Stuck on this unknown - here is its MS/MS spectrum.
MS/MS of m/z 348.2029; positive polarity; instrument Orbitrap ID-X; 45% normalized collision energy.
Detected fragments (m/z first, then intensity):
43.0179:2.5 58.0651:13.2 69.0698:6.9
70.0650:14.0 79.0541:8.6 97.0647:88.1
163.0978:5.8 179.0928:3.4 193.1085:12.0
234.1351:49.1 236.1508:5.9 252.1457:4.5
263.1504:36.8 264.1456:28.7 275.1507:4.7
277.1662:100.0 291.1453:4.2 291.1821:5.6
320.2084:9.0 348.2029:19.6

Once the [M+H]+ adduct is accounted for, M = 348.2029 - 1.0073 = 347.1956 Da.
5 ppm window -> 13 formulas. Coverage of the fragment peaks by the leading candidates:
C17H25N5O3 -0.3 ppm, 100%
C17H33NO2S2 +1.0 ppm, 99%
C12H26ClN9O +2.1 ppm, 81%
C11H26N9O2P +2.6 ppm, 88%
Note: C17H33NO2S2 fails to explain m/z 163.0978, but C17H25N5O3 accounts for it as C8H11N4+.
The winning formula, C17H25N5O3, shows a -0.3 ppm deviation and RDBE 8.
Formulas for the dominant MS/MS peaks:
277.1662 C14H21N4O2+, loss of C3H5NO
264.1456 C12H18N5O2+, loss of C5H8O
263.1504 C13H19N4O2+, loss of C4H7NO
234.1351 C11H16N5O+, loss of C6H10O2
97.0647 C6H9O+, loss of C11H17N5O2
Explained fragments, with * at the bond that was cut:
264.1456 *CN(CCO*)c1cc(N2CCN(C)C(=O)C2)ncn1
97.0647 *CC1(*)CCCOC1
Taken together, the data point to CN1CCN(c2cc(N3CCOC4(CCCOC4)C3)ncn2)CC1=O (C17H25N5O3).
